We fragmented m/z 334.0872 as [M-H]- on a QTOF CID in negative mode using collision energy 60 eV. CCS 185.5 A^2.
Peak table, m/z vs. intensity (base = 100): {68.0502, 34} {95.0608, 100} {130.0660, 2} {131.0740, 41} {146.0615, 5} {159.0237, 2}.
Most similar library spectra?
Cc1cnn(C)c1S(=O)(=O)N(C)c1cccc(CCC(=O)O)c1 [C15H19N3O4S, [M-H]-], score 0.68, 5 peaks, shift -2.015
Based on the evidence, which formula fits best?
C15H17N3O4S
Structure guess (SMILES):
Cc1cnn(C)c1S(=O)(=O)N1CCCc2c(C(=O)O)cccc21
